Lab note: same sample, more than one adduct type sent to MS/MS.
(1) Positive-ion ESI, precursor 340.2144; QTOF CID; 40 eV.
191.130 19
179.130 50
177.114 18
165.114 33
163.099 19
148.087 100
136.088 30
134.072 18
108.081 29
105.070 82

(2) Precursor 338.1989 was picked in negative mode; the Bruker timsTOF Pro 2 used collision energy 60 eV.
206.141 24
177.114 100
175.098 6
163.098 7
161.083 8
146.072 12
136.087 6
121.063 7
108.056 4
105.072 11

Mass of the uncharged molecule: 339.2071 from 340.2144 as [M+H]+, 339.2062 from 338.1989 as [M-H]-.
Molecular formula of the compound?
C19H25N5O
Product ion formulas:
from the [M+H]+ precursor, 179.130 C9H15N4+; 165.114 C8H13N4+; 148.087 C8H10N3+; 136.088 C7H10N3+; 105.070 C8H9+
Structure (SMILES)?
Cc1nnc(C2CN(C)CC23CN(C(=O)Cc2ccccc2C)C3)[nH]1
